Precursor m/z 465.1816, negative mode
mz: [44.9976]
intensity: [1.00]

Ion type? [M+HCOO]-. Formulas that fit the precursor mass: C20H28N4O4S (+0.6 ppm), C28H24N2O2 (-0.9 ppm), C13H25F5N8S (-2.2 ppm), C14H29N8O3PS (+3.1 ppm), C19H33ClN2O4S (-3.7 ppm); 76 CHNOPSFCl formulas within 5 ppm. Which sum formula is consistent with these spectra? C20H28N4O4S. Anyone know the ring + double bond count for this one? 9. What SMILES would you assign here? CCCCOc1ccc(C(=O)N2CCCN(S(=O)(=O)c3cn(C)cn3)CC2)cc1. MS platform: Orbitrap ID-X. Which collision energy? 20% (normalized).
